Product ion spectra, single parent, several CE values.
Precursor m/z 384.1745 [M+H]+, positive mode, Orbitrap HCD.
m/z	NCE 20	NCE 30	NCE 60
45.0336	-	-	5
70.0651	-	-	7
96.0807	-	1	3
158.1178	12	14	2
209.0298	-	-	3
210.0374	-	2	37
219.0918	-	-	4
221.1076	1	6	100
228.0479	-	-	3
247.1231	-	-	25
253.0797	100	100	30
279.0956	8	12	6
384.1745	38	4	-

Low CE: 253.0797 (C15H13N2S+) most intense. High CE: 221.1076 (C15H13N2+) most intense.
Formula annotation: C21H25N3O2S. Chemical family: Organoheterocyclic compounds > Benzothiazepines > Dibenzothiazepines. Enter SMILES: OCCOCCN1CCN(C2=Nc3ccccc3Sc3ccccc32)CC1. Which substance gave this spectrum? quetiapine.
